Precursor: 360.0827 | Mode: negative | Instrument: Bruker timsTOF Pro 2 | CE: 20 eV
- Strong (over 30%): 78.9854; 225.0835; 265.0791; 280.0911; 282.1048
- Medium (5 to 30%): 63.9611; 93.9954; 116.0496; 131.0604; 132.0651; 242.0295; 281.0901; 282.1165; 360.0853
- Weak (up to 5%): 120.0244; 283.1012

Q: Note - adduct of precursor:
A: [M-H]-
Q: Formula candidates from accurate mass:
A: C17H13F6NO (-0.4 ppm), C17H16FN3O3S (+0.9 ppm), C13H12FN9OS (+8.4 ppm); 110 CHNOPSFCl formulas within 10 ppm
Q: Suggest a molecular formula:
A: C17H16FN3O3S
Q: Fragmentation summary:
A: 282.1048 C16H13FN3O-, 265.0791 C16H10FN2O-, 225.0835 C14H10FN2-
Q: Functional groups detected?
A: amide; aniline nitrogen; nitrile; sulfonamide; benzene ring; aryl fluoride
Q: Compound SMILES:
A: CS(=O)(=O)N(CC(=O)NCc1ccc(F)cc1)c1ccc(C#N)cc1
